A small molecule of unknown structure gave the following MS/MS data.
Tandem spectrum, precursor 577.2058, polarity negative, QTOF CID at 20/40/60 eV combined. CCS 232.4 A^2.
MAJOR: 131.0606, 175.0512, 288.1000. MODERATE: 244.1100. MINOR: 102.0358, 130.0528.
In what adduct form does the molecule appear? [2M-H]-. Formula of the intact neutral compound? C14H15N3O4. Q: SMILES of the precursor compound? O=C(O)C1COCCN1C(=O)Cn1ncc2ccccc21.
